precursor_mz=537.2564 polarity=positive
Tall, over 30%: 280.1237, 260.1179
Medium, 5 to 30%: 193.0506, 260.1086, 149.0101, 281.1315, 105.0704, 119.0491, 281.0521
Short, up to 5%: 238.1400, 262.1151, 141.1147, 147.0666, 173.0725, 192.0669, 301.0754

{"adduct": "[2M+Na]+", "formula": "C12H17F2N3O", "precursor_ion": "C24H34F4N6NaO2+", "smiles": "O=C(c1c[nH]nc1C(F)F)N1CCCCCCC1", "instrument": "Bruker timsTOF Pro 2", "collision_energy": "60 eV", "ccs": "224.6"}
